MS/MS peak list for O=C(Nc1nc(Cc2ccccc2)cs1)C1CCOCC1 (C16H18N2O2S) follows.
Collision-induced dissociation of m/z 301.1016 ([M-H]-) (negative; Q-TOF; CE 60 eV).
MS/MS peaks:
[[97.9955, 27] C3H2N2S-;[146.0191, 16];[147.0264, 4];[153.0676, 100]]
CCS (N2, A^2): 179.4
